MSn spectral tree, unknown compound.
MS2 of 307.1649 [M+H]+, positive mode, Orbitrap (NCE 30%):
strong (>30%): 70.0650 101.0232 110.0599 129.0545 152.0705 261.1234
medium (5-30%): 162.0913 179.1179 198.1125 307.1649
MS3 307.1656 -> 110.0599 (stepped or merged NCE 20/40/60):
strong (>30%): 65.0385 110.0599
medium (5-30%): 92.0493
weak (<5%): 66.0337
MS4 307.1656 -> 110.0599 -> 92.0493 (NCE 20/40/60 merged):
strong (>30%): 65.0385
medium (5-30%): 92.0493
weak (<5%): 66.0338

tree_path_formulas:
C16H23N2O4+ -(C10H15NO3)-> C6H8NO+ -(H2O)-> C6H6N+
- Proposed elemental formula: C16H22N2O4
- Annotation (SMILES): C1C(Oc2ccc(C)cn2)CCN1C(=O)CCC(=O)OCC
